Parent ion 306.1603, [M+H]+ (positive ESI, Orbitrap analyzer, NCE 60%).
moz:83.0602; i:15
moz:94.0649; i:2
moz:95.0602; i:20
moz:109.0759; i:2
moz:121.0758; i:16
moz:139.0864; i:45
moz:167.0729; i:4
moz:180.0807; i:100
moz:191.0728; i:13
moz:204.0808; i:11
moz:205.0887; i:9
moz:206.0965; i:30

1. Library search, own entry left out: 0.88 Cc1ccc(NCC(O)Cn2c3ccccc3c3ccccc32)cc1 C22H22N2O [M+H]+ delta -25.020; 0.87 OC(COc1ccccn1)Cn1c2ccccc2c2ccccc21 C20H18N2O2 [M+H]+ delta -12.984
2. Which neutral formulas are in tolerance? C11H21ClFN7 (-0.2 ppm), C19H19N3O (+0.7 ppm), C8H22ClF2N7O (-4.0 ppm); 11 CHNOPSFCl formulas within 5 ppm
3. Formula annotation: C19H19N3O
4. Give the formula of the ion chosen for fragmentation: C19H20N3O+
5. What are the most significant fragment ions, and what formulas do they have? 206.0965 C15H12N+; 204.0808 C15H10N+; 191.0728 C14H9N+; 180.0807 C13H10N+; 139.0864 C7H11N2O+; 121.0758 C7H9N2+; 95.0602 C5H7N2+; 83.0602 C4H7N2+
6. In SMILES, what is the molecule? Cc1ccn(CC(O)Cn2c3ccccc3c3ccccc32)n1
